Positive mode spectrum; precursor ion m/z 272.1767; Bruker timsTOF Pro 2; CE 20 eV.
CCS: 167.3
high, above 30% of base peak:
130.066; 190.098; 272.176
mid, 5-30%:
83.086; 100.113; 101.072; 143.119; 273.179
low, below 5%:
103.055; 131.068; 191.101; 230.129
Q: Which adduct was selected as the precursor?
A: [M+H]+
Q: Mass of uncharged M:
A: 271.1685
Q: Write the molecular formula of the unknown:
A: C16H21N3O
Q: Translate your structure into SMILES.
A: C=CCC(CC)NC(=O)NC(C)c1cccc(C#N)c1
